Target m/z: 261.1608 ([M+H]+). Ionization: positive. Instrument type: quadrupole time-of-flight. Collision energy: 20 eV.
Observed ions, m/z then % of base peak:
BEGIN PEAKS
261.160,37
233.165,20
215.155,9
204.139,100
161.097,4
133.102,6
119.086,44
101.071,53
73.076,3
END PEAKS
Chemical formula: C15H20N2O2
Deduced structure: Cc1ccc(CCC(=O)N2CCNC(=O)C2)c(C)c1
